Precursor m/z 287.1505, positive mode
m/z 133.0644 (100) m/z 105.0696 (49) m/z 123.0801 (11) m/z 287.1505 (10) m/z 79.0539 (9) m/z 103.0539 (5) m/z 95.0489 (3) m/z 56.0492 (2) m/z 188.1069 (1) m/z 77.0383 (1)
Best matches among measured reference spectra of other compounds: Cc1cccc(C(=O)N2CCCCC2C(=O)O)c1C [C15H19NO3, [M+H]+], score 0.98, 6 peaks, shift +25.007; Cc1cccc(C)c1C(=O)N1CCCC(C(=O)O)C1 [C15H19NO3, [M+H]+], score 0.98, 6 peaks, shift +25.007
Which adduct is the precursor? [M+H]+
Which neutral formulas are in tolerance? C15H18N4O2 (+0.9 ppm), C9H24Cl2N6 (-2.5 ppm), C12H22ClF3N2 (+3.0 ppm); 11 CHNOPSFCl formulas within 5 ppm
Formula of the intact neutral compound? C15H18N4O2
What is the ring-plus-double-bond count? 9
Give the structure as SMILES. Cc1ccc(C)c(C(=O)N2CC(n3cc(CO)nn3)C2)c1
Which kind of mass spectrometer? Orbitrap ID-X
Collision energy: merged NCE 15/20/60
